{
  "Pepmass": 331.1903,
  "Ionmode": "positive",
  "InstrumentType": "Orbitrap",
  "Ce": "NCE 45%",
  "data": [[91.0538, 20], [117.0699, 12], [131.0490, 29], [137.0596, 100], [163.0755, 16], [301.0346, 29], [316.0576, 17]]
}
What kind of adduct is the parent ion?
[M+H]+
Molecule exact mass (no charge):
330.1831
Precursor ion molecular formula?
C20H27O4+
Fragment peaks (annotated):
137.0596 C8H9O2+, 131.0490 C9H7O+, 91.0538 C7H7+
Peak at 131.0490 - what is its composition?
C9H7O+
What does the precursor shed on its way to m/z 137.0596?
C12H18O2
What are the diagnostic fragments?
91.0538 = benzyl/tropylium
Write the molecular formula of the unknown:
C20H26O4
From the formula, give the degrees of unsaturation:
8
Which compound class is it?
Phenylpropanoids and polyketides > Diarylheptanoids > Linear diarylheptanoids
Pathway/superclass/class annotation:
Shikimates and Phenylpropanoids; Diarylheptanoids; Linear diarylheptanoids
Detected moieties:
phenol; alcohol; methoxy; benzene ring
Molecular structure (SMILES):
COc1cc(CCC(O)CC(O)CCc2ccccc2)ccc1O
Identify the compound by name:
1-(4-hydroxy-3-methoxyphenyl)-7-phenylheptane-3,5-diol
Reported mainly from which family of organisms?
Zingiberaceae
